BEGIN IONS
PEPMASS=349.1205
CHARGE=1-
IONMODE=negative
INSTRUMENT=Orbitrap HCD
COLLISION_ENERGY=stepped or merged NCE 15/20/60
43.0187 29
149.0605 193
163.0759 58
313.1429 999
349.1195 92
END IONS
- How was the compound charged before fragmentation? [M+Cl]-
- Neutral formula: C19H22O4
- Major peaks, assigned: 313.1429 C19H21O4-; 163.0759 C10H11O2-; 149.0605 C9H9O2-
- Class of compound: Diarylheptanoids / Linear diarylheptanoids
- Anyone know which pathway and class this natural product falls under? Shikimates and Phenylpropanoids; Diarylheptanoids
- What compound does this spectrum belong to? Platyphyllonol
- SMILES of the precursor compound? O=C(CCc1ccc(O)cc1)CC(O)CCc1ccc(O)cc1
- The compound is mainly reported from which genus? Alnus
